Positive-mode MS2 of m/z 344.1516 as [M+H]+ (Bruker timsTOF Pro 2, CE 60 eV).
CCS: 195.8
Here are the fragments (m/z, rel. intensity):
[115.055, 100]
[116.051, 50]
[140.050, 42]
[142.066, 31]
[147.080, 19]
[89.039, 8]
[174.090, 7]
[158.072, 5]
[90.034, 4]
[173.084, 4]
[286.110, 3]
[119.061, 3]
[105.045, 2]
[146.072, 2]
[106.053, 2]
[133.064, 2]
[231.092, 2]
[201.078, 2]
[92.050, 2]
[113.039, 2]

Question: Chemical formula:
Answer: C20H17N5O
Question: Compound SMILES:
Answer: Cc1nc(-c2cccc(NC(=O)C3(c4ccc(C#N)cc4)CC3)c2)n[nH]1
